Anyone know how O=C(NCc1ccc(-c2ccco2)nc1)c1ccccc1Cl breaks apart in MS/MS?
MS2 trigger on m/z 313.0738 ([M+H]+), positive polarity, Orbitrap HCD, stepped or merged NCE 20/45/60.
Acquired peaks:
mz,intensity,formula
103.0539,3,
130.0650,14,C9H8N+
131.0489,4,
131.0728,2,C9H9N+
138.9943,53,C7H4ClO+
158.0599,35,C10H8NO+
313.0737,100,C17H14ClN2O2+
